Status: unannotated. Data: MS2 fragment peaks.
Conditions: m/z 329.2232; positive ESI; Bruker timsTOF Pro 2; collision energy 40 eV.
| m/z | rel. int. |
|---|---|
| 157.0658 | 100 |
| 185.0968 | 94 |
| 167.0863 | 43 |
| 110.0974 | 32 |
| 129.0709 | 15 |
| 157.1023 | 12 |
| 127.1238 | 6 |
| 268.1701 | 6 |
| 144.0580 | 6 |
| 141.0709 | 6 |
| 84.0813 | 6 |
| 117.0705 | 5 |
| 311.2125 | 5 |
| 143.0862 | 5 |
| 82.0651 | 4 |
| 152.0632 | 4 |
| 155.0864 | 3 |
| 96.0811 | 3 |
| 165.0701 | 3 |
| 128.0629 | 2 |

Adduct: [M+H]+
Precursor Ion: C20H29N2O2+
Fragments: 268.1701 C18H22NO+, 185.0968 C13H13O+, 167.0863 C13H11+, 157.1023 C12H13+, 157.0658 C11H9O+, 129.0709 C10H9+, 127.1238 C7H15N2+, 110.0974 C7H12N+
Formula: C20H28N2O2
Rdbe: 8
Smiles: c12ccccc1C1(CCC2)CC1C(=O)NCC1(O)CCN(C)CC1
